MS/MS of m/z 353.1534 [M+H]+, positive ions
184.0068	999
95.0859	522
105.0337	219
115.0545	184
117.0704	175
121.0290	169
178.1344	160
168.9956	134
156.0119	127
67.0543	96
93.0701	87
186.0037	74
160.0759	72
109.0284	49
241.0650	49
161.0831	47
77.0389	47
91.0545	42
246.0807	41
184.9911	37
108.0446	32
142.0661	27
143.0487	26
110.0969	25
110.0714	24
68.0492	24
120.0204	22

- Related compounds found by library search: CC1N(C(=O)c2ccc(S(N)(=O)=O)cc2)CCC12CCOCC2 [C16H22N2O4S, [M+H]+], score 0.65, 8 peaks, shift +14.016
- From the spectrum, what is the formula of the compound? C17H24N2O4S
- Identify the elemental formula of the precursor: C17H25N2O4S+
- Can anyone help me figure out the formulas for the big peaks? 184.0068 C7H6NO3S+, 168.9956 C7H5O3S+, 156.0119 C6H6NO2S+, 105.0337 C7H5O+, 95.0859 C7H11+
- Name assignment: N-(prop-2-en-1-yl)-3-{[(1s,4s)-4-(hydroxymethyl)cyclohexyl]sulfamoyl}benzamide
- Give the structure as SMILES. C=CCNC(=O)c1cccc(S(=O)(=O)NC2CCC(CO)CC2)c1
- Which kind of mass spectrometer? Bruker timsTOF Pro 2
- Collision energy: 40 eV
- Collision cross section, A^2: 183.4
